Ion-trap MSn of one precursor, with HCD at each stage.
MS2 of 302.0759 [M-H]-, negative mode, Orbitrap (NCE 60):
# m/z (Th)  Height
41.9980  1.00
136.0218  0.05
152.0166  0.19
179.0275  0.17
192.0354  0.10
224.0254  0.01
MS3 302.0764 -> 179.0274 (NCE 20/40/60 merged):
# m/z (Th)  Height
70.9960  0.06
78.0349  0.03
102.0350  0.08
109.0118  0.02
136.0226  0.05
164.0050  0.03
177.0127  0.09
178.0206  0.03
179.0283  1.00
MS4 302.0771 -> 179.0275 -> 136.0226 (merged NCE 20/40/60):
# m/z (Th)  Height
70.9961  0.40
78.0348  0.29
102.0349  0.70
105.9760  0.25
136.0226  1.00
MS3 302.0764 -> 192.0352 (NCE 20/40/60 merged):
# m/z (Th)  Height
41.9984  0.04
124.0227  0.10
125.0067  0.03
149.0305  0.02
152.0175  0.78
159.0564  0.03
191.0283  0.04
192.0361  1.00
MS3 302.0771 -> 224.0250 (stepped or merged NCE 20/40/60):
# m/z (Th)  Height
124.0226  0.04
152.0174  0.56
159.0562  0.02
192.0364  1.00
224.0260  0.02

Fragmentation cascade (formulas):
C15H13FN3OS- -(C7H6FN)-> C8H7N2OS- -(CHNO)-> C7H6NS-
C15H13FN3OS- -(C6H5FN)-> C9H8N2OS-
Composition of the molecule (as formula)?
C15H14FN3OS
Assigned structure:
O=c1[nH]c(CNc2ccc(F)cc2)nc2sc(C)c(C)c12
